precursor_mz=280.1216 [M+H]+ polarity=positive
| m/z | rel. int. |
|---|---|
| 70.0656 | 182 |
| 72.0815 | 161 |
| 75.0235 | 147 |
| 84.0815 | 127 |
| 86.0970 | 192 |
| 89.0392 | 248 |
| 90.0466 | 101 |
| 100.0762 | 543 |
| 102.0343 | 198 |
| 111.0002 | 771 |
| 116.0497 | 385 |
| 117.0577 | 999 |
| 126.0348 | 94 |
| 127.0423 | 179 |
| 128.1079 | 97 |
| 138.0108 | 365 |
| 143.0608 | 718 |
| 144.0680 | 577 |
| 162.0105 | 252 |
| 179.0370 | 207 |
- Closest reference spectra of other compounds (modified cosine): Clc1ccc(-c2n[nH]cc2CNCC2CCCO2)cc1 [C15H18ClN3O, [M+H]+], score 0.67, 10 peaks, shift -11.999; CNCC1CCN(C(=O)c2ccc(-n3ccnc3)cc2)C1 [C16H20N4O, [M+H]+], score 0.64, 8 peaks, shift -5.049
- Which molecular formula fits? C14H18ClN3O
- Best-matching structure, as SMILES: N#Cc1ccc(Cl)cc1NCCN1CCCOCC1
- MS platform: Bruker timsTOF Pro 2
- Collision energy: 60 eV
- CCS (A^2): 162.6
